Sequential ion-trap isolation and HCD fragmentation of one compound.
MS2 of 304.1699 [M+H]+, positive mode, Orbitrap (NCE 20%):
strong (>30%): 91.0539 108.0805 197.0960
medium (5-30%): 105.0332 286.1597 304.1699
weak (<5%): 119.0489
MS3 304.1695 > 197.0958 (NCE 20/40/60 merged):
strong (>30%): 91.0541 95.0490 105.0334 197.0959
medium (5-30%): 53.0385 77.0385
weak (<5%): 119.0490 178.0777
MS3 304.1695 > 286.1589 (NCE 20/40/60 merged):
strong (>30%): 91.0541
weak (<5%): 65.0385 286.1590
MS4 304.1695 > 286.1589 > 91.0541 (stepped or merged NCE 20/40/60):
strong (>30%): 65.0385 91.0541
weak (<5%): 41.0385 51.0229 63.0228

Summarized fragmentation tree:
C21H22NO+ -(C7H9N)-> C14H13O+
C21H22NO+ -(H2O)-> C21H20N+ -(C14H13N)-> C7H7+
1. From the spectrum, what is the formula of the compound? C21H21NO
2. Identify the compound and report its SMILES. c1(CNC(c2ccccc2)C(O)c2ccccc2)ccccc1
3. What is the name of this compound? 2-(benzylamino)-1,2-diphenylethanol
